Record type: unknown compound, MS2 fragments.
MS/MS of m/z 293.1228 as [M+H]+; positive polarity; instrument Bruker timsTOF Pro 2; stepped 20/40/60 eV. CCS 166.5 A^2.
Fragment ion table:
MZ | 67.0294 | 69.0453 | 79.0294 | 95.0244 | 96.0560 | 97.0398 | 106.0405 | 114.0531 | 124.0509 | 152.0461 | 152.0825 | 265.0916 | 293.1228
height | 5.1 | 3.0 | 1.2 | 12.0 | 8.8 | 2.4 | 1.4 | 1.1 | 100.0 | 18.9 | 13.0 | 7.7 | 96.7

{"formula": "C11H15F3N4O2", "groups": "amide; aniline nitrogen; trifluoromethyl", "smiles": "C(Nc1cncc(OCC)n1)C(=O)N(C)CC(F)(F)F"}
